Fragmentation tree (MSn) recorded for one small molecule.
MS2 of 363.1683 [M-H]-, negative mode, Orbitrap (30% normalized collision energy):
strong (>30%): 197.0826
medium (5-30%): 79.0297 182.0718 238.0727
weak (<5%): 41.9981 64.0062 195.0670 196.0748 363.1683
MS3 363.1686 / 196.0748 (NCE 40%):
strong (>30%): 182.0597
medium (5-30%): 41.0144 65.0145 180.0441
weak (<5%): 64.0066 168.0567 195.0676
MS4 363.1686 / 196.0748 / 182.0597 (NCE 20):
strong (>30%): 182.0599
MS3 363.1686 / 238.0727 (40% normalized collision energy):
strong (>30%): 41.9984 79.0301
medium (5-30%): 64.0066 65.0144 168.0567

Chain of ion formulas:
C18H19N8O-, minus C7H11N4O gives C11H8N4-, minus CH2 gives C10H6N4-
C18H19N8O-, minus C6H11N3 gives C12H8N5O-
1. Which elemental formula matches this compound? C18H20N8O
2. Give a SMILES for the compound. c1ccccc1-c1nn(C)c2n[nH]c(NC(=O)c3nnn(C(C)C)c3C)c12
